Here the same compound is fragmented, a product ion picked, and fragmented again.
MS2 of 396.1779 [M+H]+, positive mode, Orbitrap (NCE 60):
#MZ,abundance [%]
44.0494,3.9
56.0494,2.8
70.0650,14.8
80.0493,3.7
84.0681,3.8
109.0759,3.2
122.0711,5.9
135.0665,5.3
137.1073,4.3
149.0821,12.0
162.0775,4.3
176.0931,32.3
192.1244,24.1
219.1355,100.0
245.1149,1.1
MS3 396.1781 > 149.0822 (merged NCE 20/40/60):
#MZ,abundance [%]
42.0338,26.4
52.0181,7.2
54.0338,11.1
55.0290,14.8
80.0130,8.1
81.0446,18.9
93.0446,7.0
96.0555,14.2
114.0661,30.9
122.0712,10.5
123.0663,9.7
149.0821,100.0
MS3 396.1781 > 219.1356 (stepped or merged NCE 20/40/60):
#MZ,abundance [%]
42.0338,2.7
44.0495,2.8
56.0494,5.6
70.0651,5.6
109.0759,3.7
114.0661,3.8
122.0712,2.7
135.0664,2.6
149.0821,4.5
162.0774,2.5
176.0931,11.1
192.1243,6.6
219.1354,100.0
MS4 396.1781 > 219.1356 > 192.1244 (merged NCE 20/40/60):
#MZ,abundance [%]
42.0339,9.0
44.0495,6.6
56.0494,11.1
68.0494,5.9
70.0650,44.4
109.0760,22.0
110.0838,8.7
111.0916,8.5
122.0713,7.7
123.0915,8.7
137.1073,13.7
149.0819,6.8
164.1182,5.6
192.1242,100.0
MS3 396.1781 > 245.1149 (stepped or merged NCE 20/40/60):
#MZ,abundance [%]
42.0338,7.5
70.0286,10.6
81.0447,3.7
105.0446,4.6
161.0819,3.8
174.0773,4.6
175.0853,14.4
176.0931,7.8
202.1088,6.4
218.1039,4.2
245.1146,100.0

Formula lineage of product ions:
C19H22N7O3+ -(C9H7NO3)-> C10H15N6+ -(CHN)-> C9H14N5+
C19H22N7O3+ -(C8H9NO2)-> C11H13N6O+
Formula	C19H21N7O3
Smiles	Cc1nnc2cc(N3CCN(C(=O)Nc4ccc5c(c4)OCCO5)CC3)cnn12
Name	N-(2,3-DIHYDRO-1,4-BENZODIOXIN-6-YL)-4-{3-METHYL-[1,2,4]TRIAZOLO[4,3-B]PYRIDAZIN-7-YL}PIPERAZINE-1-CARBOXAMIDE
